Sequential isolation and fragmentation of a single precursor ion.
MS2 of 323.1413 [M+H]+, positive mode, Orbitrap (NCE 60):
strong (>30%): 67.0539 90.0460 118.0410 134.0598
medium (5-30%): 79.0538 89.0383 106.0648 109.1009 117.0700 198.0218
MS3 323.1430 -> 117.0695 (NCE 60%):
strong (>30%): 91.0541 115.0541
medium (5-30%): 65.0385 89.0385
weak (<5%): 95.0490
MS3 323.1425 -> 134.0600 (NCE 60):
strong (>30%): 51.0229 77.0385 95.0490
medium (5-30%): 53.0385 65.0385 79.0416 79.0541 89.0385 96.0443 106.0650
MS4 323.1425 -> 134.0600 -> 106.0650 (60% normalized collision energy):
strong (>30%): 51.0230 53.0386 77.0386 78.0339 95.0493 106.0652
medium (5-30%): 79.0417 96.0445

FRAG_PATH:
C16H23N2O3S+ -(C8H15NO2S)-> C8H8NO+ -(CO)-> C7H8N+
Q: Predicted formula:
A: C16H22N2O3S
Q: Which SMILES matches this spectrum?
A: NS(=O)(=O)Cc1cccc(C(=O)NC2CC23CCCCC3)c1
